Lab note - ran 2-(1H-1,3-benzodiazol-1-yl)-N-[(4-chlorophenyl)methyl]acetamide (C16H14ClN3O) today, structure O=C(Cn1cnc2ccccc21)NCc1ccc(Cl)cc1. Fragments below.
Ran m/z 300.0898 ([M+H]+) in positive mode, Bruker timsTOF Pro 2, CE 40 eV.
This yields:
STRONG (over 30%): 119.061 [C7H7N2+], 125.016 [C7H6Cl+]
MEDIUM (5 to 30%): 131.061 [C8H7N2+], 132.068 [C8H8N2+], 159.056 [C9H7N2O+], 300.089 [C16H15ClN3O+]
WEAK (up to 5%): 92.050, 141.011
